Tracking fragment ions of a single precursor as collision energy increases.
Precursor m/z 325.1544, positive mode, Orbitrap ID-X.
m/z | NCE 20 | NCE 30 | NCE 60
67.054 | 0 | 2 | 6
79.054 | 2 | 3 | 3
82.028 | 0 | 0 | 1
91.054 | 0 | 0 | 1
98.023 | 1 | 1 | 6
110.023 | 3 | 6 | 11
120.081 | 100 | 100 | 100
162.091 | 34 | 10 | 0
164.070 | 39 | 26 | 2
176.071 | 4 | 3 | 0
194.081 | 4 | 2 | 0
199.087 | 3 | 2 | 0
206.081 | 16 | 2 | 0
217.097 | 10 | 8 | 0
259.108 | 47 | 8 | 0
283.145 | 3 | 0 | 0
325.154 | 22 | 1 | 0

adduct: [M+H]+
fragments: 259.108 C14H15N2O3+, 164.070 C9H10NO2+, 162.091 C10H12NO+, 120.081 C8H10N+, 110.023 C5H4NO2+
formula: C19H20N2O3
smiles: CC(=O)N(CN1C(=O)C2C3C=CC(C3)C2C1=O)c1ccc(C)cc1
